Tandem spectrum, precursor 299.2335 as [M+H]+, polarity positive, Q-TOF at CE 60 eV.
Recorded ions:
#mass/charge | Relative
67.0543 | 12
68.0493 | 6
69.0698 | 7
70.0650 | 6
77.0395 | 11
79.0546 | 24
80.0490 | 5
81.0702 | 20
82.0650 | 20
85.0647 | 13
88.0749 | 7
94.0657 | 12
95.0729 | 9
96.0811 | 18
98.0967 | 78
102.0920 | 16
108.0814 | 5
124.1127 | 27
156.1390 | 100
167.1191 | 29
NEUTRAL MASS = 298.2256
PRECURSOR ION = C16H31N2O3+
FRAGMENTS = 167.1191 C9H15N2O+; 156.1390 C9H18NO+; 124.1127 C8H14N+; 98.0967 C6H12N+; 79.0546 C6H7+
FORMULA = C16H30N2O3
RDBE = 3
GROUPS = amide, methoxy, tertiary amine, piperidine
SMILES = COCCN1CCC(CNC(=O)CC2(OC)CCC2)CC1
